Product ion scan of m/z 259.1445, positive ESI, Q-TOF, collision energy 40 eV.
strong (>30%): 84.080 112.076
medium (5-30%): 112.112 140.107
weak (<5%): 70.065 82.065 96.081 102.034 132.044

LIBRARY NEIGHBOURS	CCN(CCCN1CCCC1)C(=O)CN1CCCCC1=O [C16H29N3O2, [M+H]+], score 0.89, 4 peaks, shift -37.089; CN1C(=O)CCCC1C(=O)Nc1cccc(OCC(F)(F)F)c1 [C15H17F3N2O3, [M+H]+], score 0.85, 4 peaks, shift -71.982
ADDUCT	[M+H]+
FORMULA	C15H18N2O2
PRECURSOR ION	C15H19N2O2+
FRAGMENTS	140.107 C8H14NO+; 112.076 C6H10NO+; 84.080 C5H10N+
DIAGNOSTIC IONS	84.080 = tetrahydropyridinium (piperidine type)
SMILES	O(CCCN1CCCCC1=O)c1cccc(C#N)c1
